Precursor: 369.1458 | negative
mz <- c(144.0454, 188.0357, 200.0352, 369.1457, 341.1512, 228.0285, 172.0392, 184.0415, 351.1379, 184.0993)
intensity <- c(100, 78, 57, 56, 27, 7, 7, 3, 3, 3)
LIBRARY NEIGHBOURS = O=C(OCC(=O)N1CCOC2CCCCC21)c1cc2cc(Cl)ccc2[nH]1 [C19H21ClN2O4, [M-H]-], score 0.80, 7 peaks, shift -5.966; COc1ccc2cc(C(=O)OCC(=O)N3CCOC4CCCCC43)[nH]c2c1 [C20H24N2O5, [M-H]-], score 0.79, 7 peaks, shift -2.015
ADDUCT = [M-H]-
CANDIDATE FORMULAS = C20H22N2O5 (+0.6 ppm), C13H22N8O3S (-1.3 ppm), C23H21F3O (-3.7 ppm), C12H25Cl2FN8 (-8.8 ppm); 91 CHNOPSFCl formulas within 10 ppm
FORMULA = C20H22N2O5
PRECURSOR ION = C20H21N2O5-
RDBE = 11
GROUPS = ester; amide; benzene ring; pyridine; morpholine
SMILES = c1cccc2cc(C(=O)OCC(=O)N3CCOC4CCCCC43)[nH]c(=O)c12
INSTRUMENT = Bruker timsTOF Pro 2
COLLISION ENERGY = 20 eV
CCS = 187.3
